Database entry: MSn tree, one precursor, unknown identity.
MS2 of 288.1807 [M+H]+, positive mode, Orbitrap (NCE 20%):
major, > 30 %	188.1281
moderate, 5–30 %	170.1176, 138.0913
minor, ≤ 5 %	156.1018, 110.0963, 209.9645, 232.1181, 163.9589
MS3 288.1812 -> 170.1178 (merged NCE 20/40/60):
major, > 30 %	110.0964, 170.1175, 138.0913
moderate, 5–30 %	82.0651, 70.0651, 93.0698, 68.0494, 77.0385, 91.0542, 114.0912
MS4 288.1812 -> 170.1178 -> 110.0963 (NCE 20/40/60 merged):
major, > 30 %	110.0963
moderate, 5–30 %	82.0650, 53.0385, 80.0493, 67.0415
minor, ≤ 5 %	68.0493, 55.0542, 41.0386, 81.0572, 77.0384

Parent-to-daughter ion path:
C14H26NO5+ -(C5H10O3)-> C9H16NO2+ -(C2H4O2)-> C7H12N+
Determine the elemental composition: C14H25NO5
Identify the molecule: N-Boc-dolaproine-methyl
Propose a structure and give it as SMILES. C(O)(C(C)C(=O)OC)C1CCCN1C(=O)OC(C)(C)C
